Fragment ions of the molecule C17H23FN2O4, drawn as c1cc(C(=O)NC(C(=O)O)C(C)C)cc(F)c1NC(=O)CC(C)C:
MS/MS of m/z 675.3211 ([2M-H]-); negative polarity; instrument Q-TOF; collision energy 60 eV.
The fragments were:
158.061	3	C10H8NO-
174.092	100	C11H12NO-
194.099	42	C11H13FNO-
273.161	8	C16H21N2O2-
293.167	97	C16H22FN2O2-
337.157	33	C17H22FN2O4-
